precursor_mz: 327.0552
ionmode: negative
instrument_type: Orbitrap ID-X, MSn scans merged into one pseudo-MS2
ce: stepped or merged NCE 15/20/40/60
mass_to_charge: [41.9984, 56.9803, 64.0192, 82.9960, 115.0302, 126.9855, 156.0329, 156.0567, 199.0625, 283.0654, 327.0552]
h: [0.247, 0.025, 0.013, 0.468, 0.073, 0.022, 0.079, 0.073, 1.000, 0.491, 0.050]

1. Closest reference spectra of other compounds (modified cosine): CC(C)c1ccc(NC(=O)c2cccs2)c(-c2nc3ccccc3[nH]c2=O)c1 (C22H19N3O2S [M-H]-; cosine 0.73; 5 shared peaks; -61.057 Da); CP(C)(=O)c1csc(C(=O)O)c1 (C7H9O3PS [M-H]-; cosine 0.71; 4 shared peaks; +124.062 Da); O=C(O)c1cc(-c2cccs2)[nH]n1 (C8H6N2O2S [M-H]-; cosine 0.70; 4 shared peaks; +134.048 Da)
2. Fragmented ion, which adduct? [M-H]-
3. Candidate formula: C15H12N4O3S
4. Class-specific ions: 41.9984 = cyanate
5. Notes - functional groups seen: carboxylic acid; amide; benzene ring; thiophene
6. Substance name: 5-{[3-(5-methyl-1H-1,2,4-triazol-3-yl)phenyl]carbamoyl}thiophene-2-carboxylic acid
7. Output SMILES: Cc1nc(-c2cccc(NC(=O)c3ccc(C(=O)O)s3)c2)n[nH]1
